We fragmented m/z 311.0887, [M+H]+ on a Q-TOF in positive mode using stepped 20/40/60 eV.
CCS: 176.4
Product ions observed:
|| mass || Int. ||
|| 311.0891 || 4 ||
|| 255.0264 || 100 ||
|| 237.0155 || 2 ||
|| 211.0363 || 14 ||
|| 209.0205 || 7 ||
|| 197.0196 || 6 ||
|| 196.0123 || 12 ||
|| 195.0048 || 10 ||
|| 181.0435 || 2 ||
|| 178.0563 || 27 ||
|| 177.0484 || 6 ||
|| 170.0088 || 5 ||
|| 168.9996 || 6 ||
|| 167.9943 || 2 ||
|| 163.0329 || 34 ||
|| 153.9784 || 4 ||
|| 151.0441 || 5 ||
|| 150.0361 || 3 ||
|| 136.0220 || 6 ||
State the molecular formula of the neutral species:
C14H18N2O2S2
Which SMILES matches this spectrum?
Cc1sc2ncnc(SCC(=O)OC(C)(C)C)c2c1C
Library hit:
tert-butyl 2-({5,6-dimethylthieno[2,3-d]pyrimidin-4-yl}sulfanyl)acetate
